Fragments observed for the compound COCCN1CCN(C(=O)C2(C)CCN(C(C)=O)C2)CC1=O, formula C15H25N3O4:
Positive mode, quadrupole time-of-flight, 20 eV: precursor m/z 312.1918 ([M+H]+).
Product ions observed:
Dominant: m/z 280.166 [C14H22N3O3+]; 312.192 [C15H26N3O4+]; 84.081 [C5H10N+]
Intermediate: m/z 126.092 [C7H12NO+]; 159.114 [C7H15N2O2+]
Minor: m/z 127.089; 126.079 [C6H10N2O+]; 270.181 [C13H24N3O3+]
